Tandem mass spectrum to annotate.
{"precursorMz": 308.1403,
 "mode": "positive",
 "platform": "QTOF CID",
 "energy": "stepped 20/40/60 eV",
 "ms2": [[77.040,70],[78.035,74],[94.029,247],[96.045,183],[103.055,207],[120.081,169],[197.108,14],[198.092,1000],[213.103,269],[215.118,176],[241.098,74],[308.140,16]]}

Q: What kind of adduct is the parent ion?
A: [M+H]+
Q: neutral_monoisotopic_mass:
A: 307.1321
Q: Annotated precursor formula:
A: C18H18N3O2+
Q: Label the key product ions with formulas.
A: 241.098 C14H13N2O2+, 215.118 C13H15N2O+, 213.103 C13H13N2O+, 198.092 C13H12NO+, 120.081 C8H10N+, 103.055 C8H7+, 96.045 C5H6NO+, 94.029 C5H4NO+
Q: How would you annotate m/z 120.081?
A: C8H10N+
Q: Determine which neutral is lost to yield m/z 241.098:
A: C4H5N
Q: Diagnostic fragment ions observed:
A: 77.040 = phenyl
Q: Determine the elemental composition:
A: C18H17N3O2
Q: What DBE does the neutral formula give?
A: 12
Q: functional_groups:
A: amide; benzene ring; pyridine
Q: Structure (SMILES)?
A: O=C(NC(Cn1ccccc1=O)c1ccccc1)c1ccc[nH]1
